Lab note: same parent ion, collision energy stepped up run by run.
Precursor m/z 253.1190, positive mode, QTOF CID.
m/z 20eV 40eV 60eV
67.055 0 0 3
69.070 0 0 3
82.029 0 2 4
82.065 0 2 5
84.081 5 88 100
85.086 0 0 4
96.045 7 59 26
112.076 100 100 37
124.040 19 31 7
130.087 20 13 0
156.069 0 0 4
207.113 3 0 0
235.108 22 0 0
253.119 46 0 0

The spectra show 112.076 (C6H10NO+) as the strongest signal at low energy, with 84.081 (C5H10N+) taking its place at high energy.
Ion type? [M+H]+. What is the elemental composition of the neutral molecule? C12H16N2O4. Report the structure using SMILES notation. Cc1cc(CC(=O)N2CCCC(C(=O)O)C2)no1. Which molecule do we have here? 1-[2-(5-methyl-1,2-oxazol-3-yl)acetyl]piperidine-3-carboxylic acid.
